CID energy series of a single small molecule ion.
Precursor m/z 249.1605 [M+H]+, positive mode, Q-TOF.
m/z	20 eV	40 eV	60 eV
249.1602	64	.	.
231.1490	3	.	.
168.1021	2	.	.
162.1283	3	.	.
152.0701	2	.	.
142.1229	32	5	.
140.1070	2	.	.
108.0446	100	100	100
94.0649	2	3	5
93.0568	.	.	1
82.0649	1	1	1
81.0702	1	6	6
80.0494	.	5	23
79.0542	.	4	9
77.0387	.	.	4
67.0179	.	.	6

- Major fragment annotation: 142.1229 C8H16NO+; 108.0446 C6H6NO+; 80.0494 C5H6N+
- Which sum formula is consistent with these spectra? C14H20N2O2
- What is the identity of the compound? 9-(2-methyl-1H-pyrrole-3-carbonyl)-6-oxa-9-azaspiro[4.5]decane
- Can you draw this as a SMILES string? C1CN(C(=O)c2cc[nH]c2C)CC2(CCCC2)O1
